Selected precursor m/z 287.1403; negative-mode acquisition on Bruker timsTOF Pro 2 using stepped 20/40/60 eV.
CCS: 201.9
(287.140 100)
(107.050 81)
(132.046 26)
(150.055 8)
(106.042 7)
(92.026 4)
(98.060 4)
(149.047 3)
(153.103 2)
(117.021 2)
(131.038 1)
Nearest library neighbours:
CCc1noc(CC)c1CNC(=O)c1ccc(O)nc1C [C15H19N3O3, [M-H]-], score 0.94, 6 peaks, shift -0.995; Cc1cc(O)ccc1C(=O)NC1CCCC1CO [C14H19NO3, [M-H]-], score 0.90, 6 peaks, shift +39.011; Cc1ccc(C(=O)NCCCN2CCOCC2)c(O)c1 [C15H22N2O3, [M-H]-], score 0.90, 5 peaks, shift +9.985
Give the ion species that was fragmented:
[M-H]-
Neutral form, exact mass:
288.1474
Candidate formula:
C16H20N2O3
Any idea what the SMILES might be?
CCc1noc(CC)c1CNC(=O)c1ccc(O)cc1C
